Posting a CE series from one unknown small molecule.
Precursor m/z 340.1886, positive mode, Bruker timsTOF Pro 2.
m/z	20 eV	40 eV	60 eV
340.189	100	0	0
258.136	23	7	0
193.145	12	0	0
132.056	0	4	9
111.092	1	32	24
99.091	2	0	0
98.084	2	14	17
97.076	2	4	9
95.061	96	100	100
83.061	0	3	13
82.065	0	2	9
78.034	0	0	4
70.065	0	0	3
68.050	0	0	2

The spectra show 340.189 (C17H22N7O+) as the strongest signal at low energy, with 95.061 (C5H7N2+) taking its place at high energy.
Q: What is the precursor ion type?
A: [M+H]+
Q: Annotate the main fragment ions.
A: 258.136 C13H16N5O+; 193.145 C10H17N4+; 111.092 C6H11N2+; 98.084 C5H10N2+; 95.061 C5H7N2+; 83.061 C4H7N2+
Q: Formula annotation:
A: C17H21N7O
Q: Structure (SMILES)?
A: Cn1ccnc1CN1CCN(Cc2nc(-c3cccnc3)no2)CC1
